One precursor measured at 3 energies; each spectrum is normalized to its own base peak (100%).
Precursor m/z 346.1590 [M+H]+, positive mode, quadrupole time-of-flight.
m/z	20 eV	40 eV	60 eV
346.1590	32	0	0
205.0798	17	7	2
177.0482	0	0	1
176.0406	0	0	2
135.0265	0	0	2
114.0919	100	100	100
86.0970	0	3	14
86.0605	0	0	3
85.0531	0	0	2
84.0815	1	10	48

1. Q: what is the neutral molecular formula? C18H23N3O2S
2. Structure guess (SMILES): CCc1ccc(-c2csc(NC(=O)C3COCCN3CC)n2)cc1
